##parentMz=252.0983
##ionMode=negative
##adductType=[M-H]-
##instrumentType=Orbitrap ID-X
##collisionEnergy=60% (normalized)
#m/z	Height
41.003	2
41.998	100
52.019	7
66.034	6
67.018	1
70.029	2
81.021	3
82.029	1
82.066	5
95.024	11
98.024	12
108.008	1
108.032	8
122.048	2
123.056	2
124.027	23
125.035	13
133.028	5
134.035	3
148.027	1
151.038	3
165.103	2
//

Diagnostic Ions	41.998 = cyanate
Formula	C11H15N3O4
Rdbe	6
Smiles	CC(C)CC(NC(=O)c1ccc(=O)[nH]n1)C(=O)O
Name	(2S)-4-methyl-2-[(6-oxo-1,6-dihydropyridazin-3-yl)formamido]pentanoic acid
